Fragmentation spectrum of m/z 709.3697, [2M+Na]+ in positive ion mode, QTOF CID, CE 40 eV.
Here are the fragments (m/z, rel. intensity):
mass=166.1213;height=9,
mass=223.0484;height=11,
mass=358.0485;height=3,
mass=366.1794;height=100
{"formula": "C19H25N3O3", "precursor_ion": "C38H50N6NaO6+", "groups": "alcohol, urea, benzene ring, pyridine", "smiles": "CN(CC1CCCCC1O)C(=O)NCc1cc(=O)[nH]c2ccccc12"}
